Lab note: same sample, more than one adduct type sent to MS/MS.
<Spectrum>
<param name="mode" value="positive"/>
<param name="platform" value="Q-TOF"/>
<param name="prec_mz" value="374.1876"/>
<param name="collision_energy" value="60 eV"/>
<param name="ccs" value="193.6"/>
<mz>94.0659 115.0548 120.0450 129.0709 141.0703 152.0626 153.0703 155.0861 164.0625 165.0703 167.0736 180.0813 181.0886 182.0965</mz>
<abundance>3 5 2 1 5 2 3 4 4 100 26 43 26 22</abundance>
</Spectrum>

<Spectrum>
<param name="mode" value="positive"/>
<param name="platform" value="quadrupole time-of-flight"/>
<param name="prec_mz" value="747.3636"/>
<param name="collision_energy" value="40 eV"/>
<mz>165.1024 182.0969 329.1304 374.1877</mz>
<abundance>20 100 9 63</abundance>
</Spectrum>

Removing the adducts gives 373.1803 from 374.1876 as [M+H]+, 373.1782 from 747.3636 as [2M+H]+.
Q: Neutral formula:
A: C23H23N3O2
Q: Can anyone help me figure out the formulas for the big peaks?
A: from the [M+H]+ precursor, 182.0965 C13H12N+; 181.0886 C13H11N+; 180.0813 C13H10N+; 167.0736 C12H9N+; 165.0703 C13H9+
Q: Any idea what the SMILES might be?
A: CCNC(=O)c1cccc(NC(=O)CNc2ccccc2-c2ccccc2)c1
